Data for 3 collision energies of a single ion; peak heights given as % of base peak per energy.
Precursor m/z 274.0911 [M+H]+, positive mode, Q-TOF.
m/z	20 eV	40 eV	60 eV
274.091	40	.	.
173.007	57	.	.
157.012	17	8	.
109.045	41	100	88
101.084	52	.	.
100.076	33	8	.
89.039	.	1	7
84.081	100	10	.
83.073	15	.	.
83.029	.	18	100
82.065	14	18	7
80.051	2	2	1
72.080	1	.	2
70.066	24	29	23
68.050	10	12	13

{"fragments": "173.007 C7H6FO2S+; 157.012 C7H6FOS+; 109.045 C7H6F+; 101.084 C5H11NO+; 100.076 C5H10NO+; 84.081 C5H10N+; 83.073 C5H9N+; 82.065 C5H8N+", "formula": "C12H16FNO3S", "smiles": "Cc1cc(S(=O)(=O)N(CCO)C2CC2)ccc1F"}
